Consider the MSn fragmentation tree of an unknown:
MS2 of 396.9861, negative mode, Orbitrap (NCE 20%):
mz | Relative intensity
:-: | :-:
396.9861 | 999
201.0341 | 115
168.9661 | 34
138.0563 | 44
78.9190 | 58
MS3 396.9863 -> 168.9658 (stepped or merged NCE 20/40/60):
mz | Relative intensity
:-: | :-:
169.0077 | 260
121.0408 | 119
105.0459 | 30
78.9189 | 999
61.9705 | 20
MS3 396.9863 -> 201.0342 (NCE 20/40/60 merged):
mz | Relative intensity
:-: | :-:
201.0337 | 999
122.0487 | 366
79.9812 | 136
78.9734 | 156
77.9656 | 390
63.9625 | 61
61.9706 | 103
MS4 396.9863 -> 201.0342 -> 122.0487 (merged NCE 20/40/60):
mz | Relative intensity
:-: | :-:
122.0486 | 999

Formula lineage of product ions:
C15H14BrN2O4S- -(C8H8N2O4S)-> C7H6Br-
C15H14BrN2O4S- -(C8H5BrO)-> C7H9N2O3S-
{"adduct": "[M-H]-", "formula": "C15H15BrN2O4S", "smiles": "COc1ncc(C)cc1S(=O)(=O)NC(=O)Cc1ccc(Br)cc1"}
